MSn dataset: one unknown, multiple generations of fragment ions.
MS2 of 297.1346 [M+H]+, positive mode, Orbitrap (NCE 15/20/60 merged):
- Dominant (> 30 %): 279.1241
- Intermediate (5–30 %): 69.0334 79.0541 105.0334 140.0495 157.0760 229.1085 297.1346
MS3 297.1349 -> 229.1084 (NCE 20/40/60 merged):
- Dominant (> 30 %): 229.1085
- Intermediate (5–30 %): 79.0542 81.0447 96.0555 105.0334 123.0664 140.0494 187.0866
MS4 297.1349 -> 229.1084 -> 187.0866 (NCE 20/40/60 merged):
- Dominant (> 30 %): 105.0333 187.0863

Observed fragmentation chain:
C16H17N4O2+ -(C4H4O)-> C12H13N4O+ -(CH2N2)-> C11H11N2O+
{"formula": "C16H16N4O2", "smiles": "OC(c1ccccc1)c1cnn(Cc2noc(C3CC3)n2)c1"}
